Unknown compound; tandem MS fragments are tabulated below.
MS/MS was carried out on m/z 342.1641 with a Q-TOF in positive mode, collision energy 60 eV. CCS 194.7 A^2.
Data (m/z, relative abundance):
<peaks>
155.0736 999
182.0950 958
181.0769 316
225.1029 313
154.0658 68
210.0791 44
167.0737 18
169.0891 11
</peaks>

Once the [M+H]+ adduct is accounted for, M = 342.1641 - 1.0073 = 341.1568 Da.
Formula: C19H23N3OS, +1.9 ppm, RDBE 10 (one of 43 candidates at 10 ppm).
So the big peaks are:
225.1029 C14H13N2O+, loss of C5H11NS
210.0791 C13H10N2O+, loss of C6H14NS
182.0950 C13H12N+, loss of C6H12N2OS
181.0769 C12H9N2+, loss of C7H15NOS
155.0736 C11H9N+, loss of C8H15N2OS
154.0658 C11H8N+, loss of C8H16N2OS
Substructure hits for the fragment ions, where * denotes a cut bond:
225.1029 *C(=O)NC(C)c1ccc(-c2ccncc2)cc1
210.0791 *C(=O)NC(*)c1ccc(-c2ccncc2)cc1
182.0950 *C(C)c1ccc(-c2ccncc2)cc1
181.0769 *NC(*)c1ccc(-c2ccncc2)cc1
The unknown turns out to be N-{1-[4-(pyridin-4-yl)phenyl]ethyl}-1,4-thiazepane-4-carboxamide; its formula is C19H23N3OS and its SMILES is CC(NC(=O)N1CCCSCC1)c1ccc(-c2ccncc2)cc1.
